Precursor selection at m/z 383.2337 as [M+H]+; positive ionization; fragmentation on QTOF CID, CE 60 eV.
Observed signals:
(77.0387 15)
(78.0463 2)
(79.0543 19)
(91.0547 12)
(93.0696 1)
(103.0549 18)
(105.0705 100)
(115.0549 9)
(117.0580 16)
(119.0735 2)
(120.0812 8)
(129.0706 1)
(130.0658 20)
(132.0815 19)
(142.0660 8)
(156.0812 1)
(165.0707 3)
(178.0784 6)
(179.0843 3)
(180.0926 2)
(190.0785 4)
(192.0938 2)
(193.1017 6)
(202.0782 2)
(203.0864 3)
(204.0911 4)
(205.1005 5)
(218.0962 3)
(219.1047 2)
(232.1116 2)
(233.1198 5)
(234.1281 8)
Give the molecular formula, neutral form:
C23H30N2O3
Predicted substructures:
amide, methoxy, tertiary amine, benzene ring, morpholine
Structure, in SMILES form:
COCc1cccc(CNC(=O)CN2CC(c3ccccc3)OCC2(C)C)c1
Identity:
2-(5,5-dimethyl-2-phenylmorpholin-4-yl)-N-{[3-(methoxymethyl)phenyl]methyl}acetamide
